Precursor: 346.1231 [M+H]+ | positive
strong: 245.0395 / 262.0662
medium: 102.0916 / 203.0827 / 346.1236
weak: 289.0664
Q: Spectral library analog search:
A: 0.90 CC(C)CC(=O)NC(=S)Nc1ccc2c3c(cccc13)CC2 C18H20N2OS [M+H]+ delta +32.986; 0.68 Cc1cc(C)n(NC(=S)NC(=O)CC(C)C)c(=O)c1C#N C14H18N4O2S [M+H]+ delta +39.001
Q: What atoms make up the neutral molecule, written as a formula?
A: C17H19N3O3S
Q: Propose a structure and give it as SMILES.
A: CCCCC(=O)NC(=S)Nc1cccc(NC(=O)c2ccco2)c1
Q: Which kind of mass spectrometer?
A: Orbitrap ID-X
Q: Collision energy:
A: 15% (normalized)
